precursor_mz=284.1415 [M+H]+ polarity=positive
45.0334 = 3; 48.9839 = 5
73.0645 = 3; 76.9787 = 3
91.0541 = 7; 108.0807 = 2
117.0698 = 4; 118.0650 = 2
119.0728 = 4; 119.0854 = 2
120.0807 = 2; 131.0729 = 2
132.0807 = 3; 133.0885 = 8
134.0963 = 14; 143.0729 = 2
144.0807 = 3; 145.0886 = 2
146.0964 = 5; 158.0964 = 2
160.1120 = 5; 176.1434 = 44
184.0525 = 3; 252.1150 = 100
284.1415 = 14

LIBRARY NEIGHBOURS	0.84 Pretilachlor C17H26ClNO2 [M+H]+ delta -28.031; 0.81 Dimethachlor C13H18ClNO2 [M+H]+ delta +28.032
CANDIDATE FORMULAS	C10H19F2N3O4 (-0.5 ppm), C15H22ClNO2 (+1.1 ppm), C13H18FN3O3 (+3.5 ppm); 10 CHNOPSFCl formulas within 5 ppm
FORMULA	C15H22ClNO2
DIAGNOSTIC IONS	91.0541 = benzyl/tropylium
SMILES	CCc1cccc(C)c1N(C(=O)CCl)C(C)COC
NAME	Metolachlor
INSTRUMENT	Orbitrap ID-X, MSn scans merged into one pseudo-MS2
COLLISION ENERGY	merged NCE 15/20/40/60
